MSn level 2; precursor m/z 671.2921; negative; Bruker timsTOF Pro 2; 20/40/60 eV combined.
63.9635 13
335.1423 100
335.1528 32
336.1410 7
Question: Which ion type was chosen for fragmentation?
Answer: [2M-H]-
Question: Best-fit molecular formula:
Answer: C17H24N2O3S
Question: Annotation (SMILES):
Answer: CC(C)NS(=O)(=O)c1cccc(CNC(=O)CC2C=CCC2)c1
